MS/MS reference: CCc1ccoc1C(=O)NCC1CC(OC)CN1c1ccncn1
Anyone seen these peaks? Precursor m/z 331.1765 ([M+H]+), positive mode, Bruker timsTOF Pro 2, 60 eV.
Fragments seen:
LARGE (> 30 %): m/z 120.056 [C6H6N3+] 123.045 [C7H7O2+] 160.087 [C9H10N3+]
MEDIUM (5–30 %): m/z 80.037 [C4H4N2+] 82.066 [C5H8N+] 95.049 [C6H7O+] 108.056 [C5H6N3+] 110.048 132.056 [C7H6N3+] 133.076 [C8H9N2+] 136.051 [C6H6N3O+] 137.059 [C8H9O2+]
CCS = 181.1
